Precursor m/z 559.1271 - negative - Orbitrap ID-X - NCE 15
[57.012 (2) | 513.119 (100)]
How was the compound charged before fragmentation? [M+HCOO]-
What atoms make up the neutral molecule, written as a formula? C25H21F3N4O3S
Q: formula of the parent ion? C26H22F3N4O5S-
Can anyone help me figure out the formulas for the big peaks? 513.119 C25H20F3N4O3S-
Any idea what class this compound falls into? Organoheterocyclic compounds > Azoles > Oxadiazoles
Compound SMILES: c1(-c2cccc(C(=O)NCC3(c4nc(-c5ccccc5)cs4)CCOCC3)c2)noc(C(F)(F)F)n1
